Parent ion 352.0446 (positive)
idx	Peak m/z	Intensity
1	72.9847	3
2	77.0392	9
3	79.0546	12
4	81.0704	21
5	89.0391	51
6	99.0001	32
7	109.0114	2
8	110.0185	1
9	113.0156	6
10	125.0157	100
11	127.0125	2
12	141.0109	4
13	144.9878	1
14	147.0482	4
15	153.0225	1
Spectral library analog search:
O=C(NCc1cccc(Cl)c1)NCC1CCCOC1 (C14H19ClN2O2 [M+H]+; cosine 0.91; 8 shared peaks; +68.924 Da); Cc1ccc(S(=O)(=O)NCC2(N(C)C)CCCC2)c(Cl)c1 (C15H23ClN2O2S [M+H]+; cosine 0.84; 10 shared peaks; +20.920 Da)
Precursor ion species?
[M+H]+
Formulas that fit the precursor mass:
C12H10FN7OS2 (+0.3 ppm), C13H18ClNO4S2 (+2.1 ppm), C11H15ClN3O6P (-3.9 ppm), C14H11ClFN5OS (+4.7 ppm); 116 CHNOPSFCl formulas within 10 ppm
Give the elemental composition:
C13H18ClNO4S2
For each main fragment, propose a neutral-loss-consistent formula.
147.0482 C6H11O2S+; 125.0157 C7H6Cl+; 113.0156 C6H6Cl+; 89.0391 C7H5+; 81.0704 C6H9+; 79.0546 C6H7+; 77.0392 C6H5+
Which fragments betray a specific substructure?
125.0157 = chlorobenzyl; 77.0392 = phenyl
2D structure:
Cc1ccc(S(=O)(=O)NCC2CCCS(=O)(=O)C2)c(Cl)c1
Which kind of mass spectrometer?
Bruker timsTOF Pro 2
Energy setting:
60 eV
Collision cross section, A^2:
173.2
